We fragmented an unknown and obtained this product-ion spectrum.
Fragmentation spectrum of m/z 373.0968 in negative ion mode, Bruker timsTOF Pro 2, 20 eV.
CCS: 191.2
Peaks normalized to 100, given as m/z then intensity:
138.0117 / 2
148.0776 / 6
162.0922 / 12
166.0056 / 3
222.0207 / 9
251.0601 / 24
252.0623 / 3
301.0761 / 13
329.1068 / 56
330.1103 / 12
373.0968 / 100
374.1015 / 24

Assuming [M-H]-, what neutral mass results? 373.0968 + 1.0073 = 374.1041 Da.
formula_candidates=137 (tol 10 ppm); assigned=C19H19ClN2O4; error=+2.0 ppm; rdbe=11
So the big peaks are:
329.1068 C18H18ClN2O2-, loss of carbon dioxide (CO2)
301.0761 C16H14ClN2O2-, loss of C3H4O2
251.0601 C12H12ClN2O2-, loss of C7H6O2
162.0922 C10H12NO-, loss of C9H6ClNO3
148.0776 C9H10NO-, loss of C10H8ClNO3
For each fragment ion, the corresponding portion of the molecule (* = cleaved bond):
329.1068 *c1ccc(C(=O)N(CC)CC(=O)NCc2ccc(Cl)cc2)cc1
301.0761 *c1ccc(C(=O)N(*)CC(=O)NCc2ccc(Cl)cc2)cc1
251.0601 *C(=O)N(CC)CC(=O)NCc1ccc(Cl)cc1
162.0922 *CN(CC)C(=O)c1ccc(*)cc1
Annotation: CCN(CC(=O)NCc1ccc(Cl)cc1)C(=O)c1ccc(C(=O)O)cc1, C19H19ClN2O4
